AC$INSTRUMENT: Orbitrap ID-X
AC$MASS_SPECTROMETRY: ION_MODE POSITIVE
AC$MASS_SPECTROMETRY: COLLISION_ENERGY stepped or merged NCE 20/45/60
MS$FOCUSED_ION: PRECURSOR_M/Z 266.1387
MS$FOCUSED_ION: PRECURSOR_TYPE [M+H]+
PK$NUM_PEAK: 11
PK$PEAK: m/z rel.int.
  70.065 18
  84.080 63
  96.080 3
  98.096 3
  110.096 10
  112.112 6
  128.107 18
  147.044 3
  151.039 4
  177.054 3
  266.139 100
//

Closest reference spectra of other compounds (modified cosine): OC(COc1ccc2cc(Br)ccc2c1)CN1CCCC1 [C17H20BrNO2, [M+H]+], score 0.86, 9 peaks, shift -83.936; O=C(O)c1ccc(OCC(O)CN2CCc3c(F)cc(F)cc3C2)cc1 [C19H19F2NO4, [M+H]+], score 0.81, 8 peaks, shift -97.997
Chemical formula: C14H19NO4
Write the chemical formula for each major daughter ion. 128.107 C7H14NO+, 112.112 C7H14N+, 110.096 C7H12N+, 84.080 C5H10N+, 70.065 C4H8N+
Q: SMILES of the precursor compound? OC(COc1ccc2c(c1)OCO2)CN1CCCC1
